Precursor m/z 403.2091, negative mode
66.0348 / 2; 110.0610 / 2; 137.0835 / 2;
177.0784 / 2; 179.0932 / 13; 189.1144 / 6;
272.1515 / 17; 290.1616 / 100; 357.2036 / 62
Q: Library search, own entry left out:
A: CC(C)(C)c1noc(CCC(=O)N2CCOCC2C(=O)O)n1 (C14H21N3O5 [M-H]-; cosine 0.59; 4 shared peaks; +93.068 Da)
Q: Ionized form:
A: [M+HCOO]-
Q: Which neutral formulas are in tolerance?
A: C14H31FN2O7 (-1.8 ppm), C18H26N6O2 (-2.3 ppm), C11H31FN8S2 (+3.3 ppm), C13H32ClFN6S (+7.6 ppm), C10H31ClN10S (-9.3 ppm); 41 CHNOPSFCl formulas within 10 ppm
Q: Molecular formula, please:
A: C18H26N6O2
Q: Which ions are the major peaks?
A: 357.2036 C18H25N6O2-, 290.1616 C14H20N5O2-, 272.1515 C14H18N5O-, 189.1144 C10H13N4-, 179.0932 C8H11N4O-
Q: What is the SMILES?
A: CN(C)c1cc(N2CC(O)CC2CNC(=O)CCn2cccc2)ncn1
Q: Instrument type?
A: Bruker timsTOF Pro 2
Q: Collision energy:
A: 20/40/60 eV combined
Q: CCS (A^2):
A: 212.1
